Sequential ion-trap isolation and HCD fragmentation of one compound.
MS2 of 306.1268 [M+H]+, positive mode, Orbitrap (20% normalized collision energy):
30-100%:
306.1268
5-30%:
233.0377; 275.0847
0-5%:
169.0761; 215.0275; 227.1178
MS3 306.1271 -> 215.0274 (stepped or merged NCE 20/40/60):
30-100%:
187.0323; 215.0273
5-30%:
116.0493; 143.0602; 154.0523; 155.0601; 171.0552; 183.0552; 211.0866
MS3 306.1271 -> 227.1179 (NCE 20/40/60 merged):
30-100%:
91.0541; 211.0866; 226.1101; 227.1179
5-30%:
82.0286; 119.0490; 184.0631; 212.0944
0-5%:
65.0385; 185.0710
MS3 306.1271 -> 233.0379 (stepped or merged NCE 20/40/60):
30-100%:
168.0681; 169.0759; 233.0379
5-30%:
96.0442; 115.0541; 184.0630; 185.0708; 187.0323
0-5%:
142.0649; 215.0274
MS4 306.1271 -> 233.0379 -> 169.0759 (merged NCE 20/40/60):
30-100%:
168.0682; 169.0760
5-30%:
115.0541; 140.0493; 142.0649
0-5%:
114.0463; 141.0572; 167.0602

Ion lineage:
C15H20N3O2S+ -(C4H13NO)-> C11H7N2OS+
C15H20N3O2S+ -(C4H11N)-> C11H9N2O2S+ -(O2S)-> C11H9N2+
1. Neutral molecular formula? C15H19N3O2S
2. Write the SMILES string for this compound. CNS(=O)(=O)c1cccnc1Nc1cccc(C(C)C)c1
